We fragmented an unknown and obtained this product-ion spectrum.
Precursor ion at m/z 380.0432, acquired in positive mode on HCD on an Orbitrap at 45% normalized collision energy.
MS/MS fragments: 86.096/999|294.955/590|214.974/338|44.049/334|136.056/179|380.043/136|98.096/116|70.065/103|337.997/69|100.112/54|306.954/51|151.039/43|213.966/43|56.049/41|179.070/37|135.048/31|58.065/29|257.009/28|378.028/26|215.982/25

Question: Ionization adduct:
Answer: [M+H]+
Question: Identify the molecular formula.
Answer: C13H19BrFN3O2S
Question: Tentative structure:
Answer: CCCN1CCN(c2c(F)cc(S(N)(=O)=O)cc2Br)CC1
